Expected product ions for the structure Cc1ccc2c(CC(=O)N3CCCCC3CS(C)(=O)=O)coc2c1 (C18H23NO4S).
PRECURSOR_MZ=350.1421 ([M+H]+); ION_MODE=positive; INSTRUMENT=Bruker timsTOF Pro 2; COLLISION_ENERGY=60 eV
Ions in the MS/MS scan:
abundant, > 30 % at m/z 115.0551,145.0655.
less abundant, 5–30 % at m/z 84.0814,91.0548,117.0707.
low abundance, ≤ 5 % at m/z 95.0167,98.0971,178.0911.
